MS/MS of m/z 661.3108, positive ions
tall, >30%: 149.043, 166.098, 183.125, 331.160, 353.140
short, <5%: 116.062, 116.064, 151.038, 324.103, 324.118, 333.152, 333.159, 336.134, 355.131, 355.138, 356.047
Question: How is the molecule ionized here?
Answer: [2M+H]+
Question: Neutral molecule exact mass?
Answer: 330.1514
Question: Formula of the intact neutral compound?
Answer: C17H22N4OS
Question: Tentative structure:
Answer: Cc1[nH]ncc1CCCNC(=O)NC1CCSc2ccccc21
Question: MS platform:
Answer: Bruker timsTOF Pro 2
Question: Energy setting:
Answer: 20/40/60 eV combined
Question: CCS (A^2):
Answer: 251.1
